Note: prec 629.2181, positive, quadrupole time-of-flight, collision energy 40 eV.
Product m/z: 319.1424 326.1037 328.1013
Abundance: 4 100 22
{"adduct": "[2M+Na]+", "formula": "C16H18ClN3O"}
